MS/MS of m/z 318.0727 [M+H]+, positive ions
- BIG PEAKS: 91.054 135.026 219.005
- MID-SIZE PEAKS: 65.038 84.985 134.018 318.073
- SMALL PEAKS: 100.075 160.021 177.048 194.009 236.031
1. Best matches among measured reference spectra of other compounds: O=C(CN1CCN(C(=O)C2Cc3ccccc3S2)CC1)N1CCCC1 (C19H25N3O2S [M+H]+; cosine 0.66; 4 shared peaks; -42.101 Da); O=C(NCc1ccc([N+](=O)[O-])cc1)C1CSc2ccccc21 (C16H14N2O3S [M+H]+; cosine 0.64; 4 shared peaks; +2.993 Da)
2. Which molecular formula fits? C15H15N3OS2
3. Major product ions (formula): 219.005 C10H7N2S2+; 160.021 C9H6NS+; 100.075 C5H10NO+; 84.985 C2HN2S+; 65.038 C5H5+
4. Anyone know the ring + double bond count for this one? 10
5. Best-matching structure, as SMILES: O=C(NC(=S)Nc1nc(-c2ccccc2)cs1)C1CCC1
6. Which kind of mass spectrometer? Orbitrap ID-X, MSn scans merged into one pseudo-MS2
7. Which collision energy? stepped or merged NCE 15/20/40/60
